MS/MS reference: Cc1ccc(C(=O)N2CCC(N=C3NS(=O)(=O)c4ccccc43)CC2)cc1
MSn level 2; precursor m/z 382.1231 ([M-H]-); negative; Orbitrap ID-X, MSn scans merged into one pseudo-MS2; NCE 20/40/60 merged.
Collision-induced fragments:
mz = np.array([382.1232,181.0076,180.0124,141.0016,118.0299,117.0459,116.0506,103.9686,102.0348,41.9984,41.0144,40.0065])
int = np.array([13,100,27,3,5,42,6,13,3,16,20,13])
assignment = ["C20H20N3O3S-","C7H5N2O2S-","C8H6NO2S-","C6H5O2S-","C7H4NO-","C7H5N2-","C8H6N-","CN2O2S-","C7H4N-","CNO-","CHN2-","CN2-"]
